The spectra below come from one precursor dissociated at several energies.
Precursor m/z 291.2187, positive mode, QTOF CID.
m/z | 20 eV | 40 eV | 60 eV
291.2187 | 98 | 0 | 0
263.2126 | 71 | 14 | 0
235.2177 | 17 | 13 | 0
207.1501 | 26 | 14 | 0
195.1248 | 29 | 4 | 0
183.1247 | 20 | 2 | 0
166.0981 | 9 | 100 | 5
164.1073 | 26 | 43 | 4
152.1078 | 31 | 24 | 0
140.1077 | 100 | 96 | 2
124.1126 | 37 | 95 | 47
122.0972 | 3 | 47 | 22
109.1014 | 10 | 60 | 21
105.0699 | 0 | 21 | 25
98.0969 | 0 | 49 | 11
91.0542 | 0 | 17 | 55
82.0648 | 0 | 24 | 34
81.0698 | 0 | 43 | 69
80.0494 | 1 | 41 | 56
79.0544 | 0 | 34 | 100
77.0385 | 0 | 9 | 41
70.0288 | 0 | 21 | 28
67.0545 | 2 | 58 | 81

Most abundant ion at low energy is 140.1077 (C8H14NO+); at high energy it is 79.0544 (C6H7+).
{"adduct": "[M+H]+", "fragments": "195.1248 C9H15N4O+; 183.1247 C8H15N4O+; 166.0981 C8H12N3O+; 152.1078 C9H14NO+; 140.1077 C8H14NO+; 124.1126 C8H14N+; 122.0972 C8H12N+; 109.1014 C8H13+", "formula": "C16H26N4O", "smiles": "CC(C)CCn1cc(C(=O)N2CCC3CCCCC32)nn1"}
